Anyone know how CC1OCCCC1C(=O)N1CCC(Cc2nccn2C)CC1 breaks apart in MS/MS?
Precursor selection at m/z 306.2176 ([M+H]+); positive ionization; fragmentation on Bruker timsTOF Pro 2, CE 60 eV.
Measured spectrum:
163.1232 100
96.0686 86
95.0608 60
135.0921 23
109.0764 20
81.0454 13
180.1500 11
133.0764 9
121.0764 8
148.0998 6
147.0922 5
79.0544 4
149.1063 4
206.1287 4
99.0808 3
122.0843 3
81.0706 3
82.0655 3
67.0545 3
120.0685 3
